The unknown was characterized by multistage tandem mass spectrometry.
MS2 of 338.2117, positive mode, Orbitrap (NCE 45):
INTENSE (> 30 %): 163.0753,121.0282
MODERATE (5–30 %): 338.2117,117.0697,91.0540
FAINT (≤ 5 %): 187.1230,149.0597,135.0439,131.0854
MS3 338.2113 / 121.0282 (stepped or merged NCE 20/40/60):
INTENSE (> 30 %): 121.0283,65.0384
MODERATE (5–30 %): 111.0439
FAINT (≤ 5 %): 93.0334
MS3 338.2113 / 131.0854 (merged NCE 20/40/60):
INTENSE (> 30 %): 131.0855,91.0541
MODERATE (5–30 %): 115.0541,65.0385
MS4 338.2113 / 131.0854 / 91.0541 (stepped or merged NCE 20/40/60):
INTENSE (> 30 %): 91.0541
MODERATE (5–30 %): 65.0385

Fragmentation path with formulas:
C22H28NO2+, minus C15H23N gives C7H5O2+
C22H28NO2+, minus C12H17NO2 gives C10H11+, minus C3H4 gives C7H7+
Q: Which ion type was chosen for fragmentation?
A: [M+H]+
Q: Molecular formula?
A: C22H27NO2
Q: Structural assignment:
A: CCCOc1ccc(C(=O)N2CCC(Cc3ccccc3)CC2)cc1
